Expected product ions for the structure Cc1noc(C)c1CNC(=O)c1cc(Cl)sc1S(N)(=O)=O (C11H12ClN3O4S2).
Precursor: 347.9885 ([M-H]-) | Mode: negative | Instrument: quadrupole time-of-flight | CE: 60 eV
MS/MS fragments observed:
dominant, over 30%: 77.9647	80.9798
intermediate, 5 to 30%: 159.9528
